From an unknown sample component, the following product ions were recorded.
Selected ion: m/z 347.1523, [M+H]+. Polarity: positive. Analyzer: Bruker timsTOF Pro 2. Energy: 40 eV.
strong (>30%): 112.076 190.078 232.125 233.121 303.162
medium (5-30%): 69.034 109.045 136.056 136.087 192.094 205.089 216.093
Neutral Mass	346.1441
Precursor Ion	C17H20FN4O3+
Diagnostic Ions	109.045 = fluorobenzyl
Formula	C17H19FN4O3
Smiles	CC(C)(C(=O)O)C(=O)N1CCn2c(Cc3ccccc3F)nnc2C1
